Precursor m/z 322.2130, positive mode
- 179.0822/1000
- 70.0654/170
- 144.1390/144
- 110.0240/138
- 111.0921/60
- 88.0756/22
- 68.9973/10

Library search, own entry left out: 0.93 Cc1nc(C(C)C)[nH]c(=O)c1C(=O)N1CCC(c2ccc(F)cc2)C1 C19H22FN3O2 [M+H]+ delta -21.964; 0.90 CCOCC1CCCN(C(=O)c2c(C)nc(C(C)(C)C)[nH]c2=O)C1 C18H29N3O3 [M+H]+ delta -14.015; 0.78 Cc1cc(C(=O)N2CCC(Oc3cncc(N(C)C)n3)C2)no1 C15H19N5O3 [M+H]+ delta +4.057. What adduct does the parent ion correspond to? [M+H]+. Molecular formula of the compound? C17H27N3O3. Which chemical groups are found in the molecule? amide; pyrrolidine; pyrimidine. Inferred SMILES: Cc1nc(C(C)C)[nH]c(=O)c1C(=O)N1CCC(OCC(C)C)C1. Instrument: Bruker timsTOF Pro 2. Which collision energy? 40 eV. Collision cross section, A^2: 182.5.
